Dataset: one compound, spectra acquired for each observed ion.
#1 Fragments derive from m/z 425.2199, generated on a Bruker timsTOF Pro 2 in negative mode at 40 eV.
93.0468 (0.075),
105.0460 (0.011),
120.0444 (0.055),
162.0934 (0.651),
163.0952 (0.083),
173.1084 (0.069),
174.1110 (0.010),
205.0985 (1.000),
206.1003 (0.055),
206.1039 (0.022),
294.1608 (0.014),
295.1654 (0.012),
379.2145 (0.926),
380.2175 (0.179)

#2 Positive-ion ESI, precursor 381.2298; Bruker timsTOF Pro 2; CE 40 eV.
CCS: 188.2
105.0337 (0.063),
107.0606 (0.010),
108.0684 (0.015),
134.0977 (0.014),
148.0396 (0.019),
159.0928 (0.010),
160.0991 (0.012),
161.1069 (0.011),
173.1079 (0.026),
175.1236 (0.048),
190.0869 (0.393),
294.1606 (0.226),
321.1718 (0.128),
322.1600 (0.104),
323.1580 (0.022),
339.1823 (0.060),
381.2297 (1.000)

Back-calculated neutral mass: 380.2217 from 425.2199 as [M+HCOO]-; 380.2225 from 381.2298 as [M+H]+.
Question: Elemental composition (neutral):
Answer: C22H28N4O2
Question: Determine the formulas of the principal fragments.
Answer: from the [M+HCOO]- precursor, 379.2145 C22H27N4O2-, 205.0985 C11H13N2O2-, 173.1084 C11H13N2-, 162.0934 C10H12NO-, 93.0468 C5H5N2-
Question: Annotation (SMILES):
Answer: CC(C)NC(=O)c1ccc(C(=O)NCC2CCN(c3ccncc3)CC2)cc1
Question: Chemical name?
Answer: N1-(propan-2-yl)-N4-{[1-(pyridin-4-yl)piperidin-4-yl]methyl}benzene-1,4-dicarboxamide
